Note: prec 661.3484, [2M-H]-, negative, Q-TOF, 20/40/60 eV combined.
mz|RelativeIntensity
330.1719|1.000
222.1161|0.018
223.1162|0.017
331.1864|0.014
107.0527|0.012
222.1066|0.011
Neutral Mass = 331.1784
Formula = C19H25NO4
Groups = carboxylic acid, amide, phenol, benzene ring
Smiles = CC(Cc1cccc(O)c1)NC(=O)C12CCC(C(=O)O)(CC1)CC2
